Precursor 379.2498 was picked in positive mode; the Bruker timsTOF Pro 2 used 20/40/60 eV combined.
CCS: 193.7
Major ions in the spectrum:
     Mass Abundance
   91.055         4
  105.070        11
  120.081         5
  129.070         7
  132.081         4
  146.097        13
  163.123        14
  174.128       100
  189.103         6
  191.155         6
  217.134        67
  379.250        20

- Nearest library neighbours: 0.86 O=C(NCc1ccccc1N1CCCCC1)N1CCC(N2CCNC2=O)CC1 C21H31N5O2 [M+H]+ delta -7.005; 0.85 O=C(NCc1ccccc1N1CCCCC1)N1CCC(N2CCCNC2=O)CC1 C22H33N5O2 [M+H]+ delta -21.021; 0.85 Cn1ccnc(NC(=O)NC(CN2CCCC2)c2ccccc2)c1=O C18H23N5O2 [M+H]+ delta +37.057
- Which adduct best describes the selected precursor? [M+H]+
- Possible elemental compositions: C23H30N4O (+1.5 ppm), C15H34N6O3S (+3.2 ppm), C21H40Cl2O (-8.2 ppm); 29 CHNOPSFCl formulas within 10 ppm
- Formula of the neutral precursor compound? C23H30N4O
- What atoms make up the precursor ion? C23H31N4O+
- Identify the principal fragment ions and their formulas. 217.134 C13H17N2O+; 174.128 C12H16N+; 163.123 C10H15N2+; 146.097 C10H12N+; 105.070 C8H9+
- Lost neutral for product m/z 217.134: C10H14N2
- Give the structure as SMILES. O=C(NCC1NCCc2ccccc21)NC(CN1CCCC1)c1ccccc1
